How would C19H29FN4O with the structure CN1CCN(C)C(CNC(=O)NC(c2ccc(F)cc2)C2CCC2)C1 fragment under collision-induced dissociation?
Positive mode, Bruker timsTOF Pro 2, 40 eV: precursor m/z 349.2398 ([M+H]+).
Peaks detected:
(70.0652, 7) (72.0807, 4) (82.0651, 6) (84.0809, 14) (96.0813, 5) (109.0453, 42) (112.1000, 11) (113.0714, 6) (125.1079, 12) (127.1236, 42) (144.1502, 10) (163.0916, 4) (170.1295, 100)
